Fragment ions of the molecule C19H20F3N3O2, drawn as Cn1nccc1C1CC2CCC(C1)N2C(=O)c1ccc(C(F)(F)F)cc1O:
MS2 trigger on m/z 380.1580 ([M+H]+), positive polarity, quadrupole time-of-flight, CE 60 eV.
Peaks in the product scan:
192.1499 100
82.0655 39
110.0968 34
93.0703 13
95.0607 9
91.0546 9
83.0630 7
175.1233 6
77.0392 5
68.0499 4
147.0924 4
109.0769 4
CCS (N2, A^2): 189.4
